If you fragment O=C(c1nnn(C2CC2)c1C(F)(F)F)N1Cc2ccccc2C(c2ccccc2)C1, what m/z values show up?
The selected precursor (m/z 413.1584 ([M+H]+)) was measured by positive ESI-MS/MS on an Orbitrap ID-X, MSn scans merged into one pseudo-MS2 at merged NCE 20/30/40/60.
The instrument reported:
- S, above 30% of base peak: 208.1121 193.1011 178.0778 117.0572
- M, 5-30%: 150.0161 115.0542 91.0542 75.0040
